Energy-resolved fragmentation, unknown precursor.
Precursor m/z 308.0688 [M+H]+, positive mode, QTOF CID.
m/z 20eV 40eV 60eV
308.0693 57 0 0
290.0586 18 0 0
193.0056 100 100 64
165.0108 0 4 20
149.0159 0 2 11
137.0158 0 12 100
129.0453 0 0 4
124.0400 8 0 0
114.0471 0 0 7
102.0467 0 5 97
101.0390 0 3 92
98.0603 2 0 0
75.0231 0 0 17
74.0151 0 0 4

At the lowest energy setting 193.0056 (C10H6ClO2+) is the base peak; at the highest, 137.0158 (C8H6Cl+) is.
fragments: 290.0586 C15H13ClNO3+; 193.0056 C10H6ClO2+; 165.0108 C9H6ClO+; 149.0159 C9H6Cl+; 137.0158 C8H6Cl+; 102.0467 C8H6+; 101.0390 C8H5+
formula: C15H14ClNO4
smiles: Cc1c(C(=O)N2CCC(C(=O)O)C2)oc2c(Cl)cccc12
